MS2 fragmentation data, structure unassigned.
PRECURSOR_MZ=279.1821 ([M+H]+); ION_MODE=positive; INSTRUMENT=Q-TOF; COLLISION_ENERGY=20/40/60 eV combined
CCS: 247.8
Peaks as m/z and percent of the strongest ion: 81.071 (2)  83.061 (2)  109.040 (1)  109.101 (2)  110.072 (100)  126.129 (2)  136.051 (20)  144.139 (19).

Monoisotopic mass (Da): 278.1743. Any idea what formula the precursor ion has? C14H23N4O2+. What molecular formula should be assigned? C14H22N4O2. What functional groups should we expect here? alcohol; urea. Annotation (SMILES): Cc1nnccc1NC(=O)NCCC1CCCCC1O. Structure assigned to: rac-1-{2-[(1R,2R)-2-hydroxycyclohexyl]ethyl}-3-(3-methylpyridazin-4-yl)urea.
